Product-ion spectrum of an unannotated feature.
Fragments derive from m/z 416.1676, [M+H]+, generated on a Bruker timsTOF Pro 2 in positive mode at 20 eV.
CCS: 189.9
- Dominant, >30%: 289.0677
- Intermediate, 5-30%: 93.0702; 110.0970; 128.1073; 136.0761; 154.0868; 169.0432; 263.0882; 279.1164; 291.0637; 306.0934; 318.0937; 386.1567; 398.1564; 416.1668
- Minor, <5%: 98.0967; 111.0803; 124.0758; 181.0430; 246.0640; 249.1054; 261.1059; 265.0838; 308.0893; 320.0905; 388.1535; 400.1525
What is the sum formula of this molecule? C18H29N3O4S2. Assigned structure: c1(S(=O)(=O)N(CC)CC)ccc(CCNC(=O)N2CCC3(CCO3)CC2)s1.
